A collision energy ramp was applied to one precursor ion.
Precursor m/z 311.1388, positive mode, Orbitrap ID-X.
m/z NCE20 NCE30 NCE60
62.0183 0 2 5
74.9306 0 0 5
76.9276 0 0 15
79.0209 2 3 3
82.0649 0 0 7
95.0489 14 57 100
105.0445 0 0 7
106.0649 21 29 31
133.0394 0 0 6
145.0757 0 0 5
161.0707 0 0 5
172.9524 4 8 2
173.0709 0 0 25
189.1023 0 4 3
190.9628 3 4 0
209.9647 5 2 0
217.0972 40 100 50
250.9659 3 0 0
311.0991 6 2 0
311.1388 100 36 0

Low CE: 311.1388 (C18H19N2O3+) most intense. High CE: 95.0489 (C6H7O+) most intense.
Adduct	[M+H]+
Formula	C18H18N2O3
Name	phenyl N-[4-(2-oxopiperidin-1-yl)phenyl]carbamate
Smiles	O=C(Nc1ccc(N2CCCCC2=O)cc1)Oc1ccccc1
